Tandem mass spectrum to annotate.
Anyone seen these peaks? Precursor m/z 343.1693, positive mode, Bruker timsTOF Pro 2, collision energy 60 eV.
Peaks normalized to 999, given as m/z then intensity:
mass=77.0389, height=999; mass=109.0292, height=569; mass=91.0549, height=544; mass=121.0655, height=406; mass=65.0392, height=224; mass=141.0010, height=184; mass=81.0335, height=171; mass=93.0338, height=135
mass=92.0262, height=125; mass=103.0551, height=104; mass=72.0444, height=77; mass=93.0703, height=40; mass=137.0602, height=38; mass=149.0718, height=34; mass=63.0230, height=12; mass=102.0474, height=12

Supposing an [M+H]+ ion, M works out to 343.1693 - 1.0073 = 342.1620 Da.
Taking C16H26N2O4S from the 56 candidates at 10 ppm (+2.0 ppm error, RDBE 5).
Main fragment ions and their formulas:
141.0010 C6H5O2S+, loss of C10H22N2O2
121.0655 C8H9O+, loss of C8H18N2O3S
93.0338 C6H5O+, loss of C10H22N2O3S
91.0549 C7H7+, loss of C9H20N2O4S
81.0335 C5H5O+, loss of C11H22N2O3S
77.0389 C6H5+, loss of C10H22N2O4S; phenyl
65.0392 C5H5+, loss of C11H22N2O4S
Bond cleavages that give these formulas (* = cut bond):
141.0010 *c1ccc(S(*)(=O)=O)cc1
121.0655 *c1ccc(OCC)cc1
93.0338 *Oc1ccc(*)cc1
77.0389 *c1ccc(*)cc1
Solution: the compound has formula C16H26N2O4S and SMILES CCOc1ccc(S(=O)(=O)NC(CC(C)C)C(=O)N(C)C)cc1.
